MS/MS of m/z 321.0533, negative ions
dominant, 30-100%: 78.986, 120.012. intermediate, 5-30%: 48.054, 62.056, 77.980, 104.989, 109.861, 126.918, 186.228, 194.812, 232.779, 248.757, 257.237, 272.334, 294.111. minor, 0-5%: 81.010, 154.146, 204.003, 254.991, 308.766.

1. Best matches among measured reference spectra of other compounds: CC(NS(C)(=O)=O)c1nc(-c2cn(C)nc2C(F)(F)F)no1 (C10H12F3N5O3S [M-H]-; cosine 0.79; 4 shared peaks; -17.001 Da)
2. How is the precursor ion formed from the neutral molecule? [M-H]-
3. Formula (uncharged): C12H13F3N2O3S
4. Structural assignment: CS(=O)(=O)NC1CCN(c2ccc(C(F)(F)F)cc2)C1=O
5. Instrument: Bruker timsTOF Pro 2
6. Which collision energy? 60 eV
7. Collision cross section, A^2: 177.7
